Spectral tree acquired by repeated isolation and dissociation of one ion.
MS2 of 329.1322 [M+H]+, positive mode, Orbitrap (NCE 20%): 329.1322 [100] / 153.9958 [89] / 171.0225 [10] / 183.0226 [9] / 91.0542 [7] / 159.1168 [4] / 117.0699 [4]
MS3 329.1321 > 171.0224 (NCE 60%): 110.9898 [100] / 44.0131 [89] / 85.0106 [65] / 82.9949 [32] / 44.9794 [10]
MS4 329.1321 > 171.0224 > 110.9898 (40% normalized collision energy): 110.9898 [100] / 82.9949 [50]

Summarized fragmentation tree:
C18H21N2O2S+ -(C12H14)-> C6H7N2O2S+ -(CH4N2O)-> C5H3OS+
Formula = C18H20N2O2S
Smiles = NC(=O)c1csc(C(=O)N2CCCC2CCc2ccccc2)c1
